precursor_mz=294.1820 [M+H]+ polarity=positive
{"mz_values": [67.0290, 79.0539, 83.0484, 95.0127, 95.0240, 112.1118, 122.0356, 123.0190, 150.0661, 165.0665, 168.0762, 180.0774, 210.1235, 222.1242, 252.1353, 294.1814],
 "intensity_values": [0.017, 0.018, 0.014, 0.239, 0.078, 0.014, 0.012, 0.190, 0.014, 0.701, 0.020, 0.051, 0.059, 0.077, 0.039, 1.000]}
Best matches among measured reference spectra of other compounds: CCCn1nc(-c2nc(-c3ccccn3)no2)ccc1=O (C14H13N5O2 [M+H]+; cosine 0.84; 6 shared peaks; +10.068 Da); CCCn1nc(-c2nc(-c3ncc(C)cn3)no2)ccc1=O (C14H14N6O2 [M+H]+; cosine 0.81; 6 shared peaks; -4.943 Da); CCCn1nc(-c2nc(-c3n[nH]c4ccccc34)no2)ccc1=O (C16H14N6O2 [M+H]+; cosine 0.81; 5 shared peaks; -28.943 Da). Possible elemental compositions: C15H23N3O3 (+2.7 ppm), C13H25F2N3S (+3.4 ppm), C9H24N7O2P (+6.2 ppm), C12H27N3O3S (-8.8 ppm); 14 CHNOPSFCl formulas within 10 ppm. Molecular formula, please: C15H23N3O3. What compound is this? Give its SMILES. CCCn1nc(C(=O)N(CC)CC2CCOC2)ccc1=O. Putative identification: N-ethyl-6-oxo-N-[(oxolan-3-yl)methyl]-1-propyl-1,6-dihydropyridazine-3-carboxamide. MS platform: Bruker timsTOF Pro 2. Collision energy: stepped 20/40/60 eV. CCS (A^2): 169.0.
